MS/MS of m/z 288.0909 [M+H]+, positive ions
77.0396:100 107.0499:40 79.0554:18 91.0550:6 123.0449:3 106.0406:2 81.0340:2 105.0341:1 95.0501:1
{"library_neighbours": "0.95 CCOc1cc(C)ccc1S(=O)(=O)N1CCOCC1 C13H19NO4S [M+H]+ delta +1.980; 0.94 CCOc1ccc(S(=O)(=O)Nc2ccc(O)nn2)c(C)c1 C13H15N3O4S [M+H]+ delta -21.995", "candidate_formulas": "C12H17NO5S (+3.1 ppm), C8H17NO10 (-5.7 ppm), C11H18N3O2PS (-7.4 ppm); 33 CHNOPSFCl formulas within 10 ppm", "formula": "C12H17NO5S", "smiles": "CCOc1ccc(S(=O)(=O)N(C)CC(=O)O)c(C)c1", "instrument": "Bruker timsTOF Pro 2", "collision_energy": "60 eV", "ccs": "161.6"}
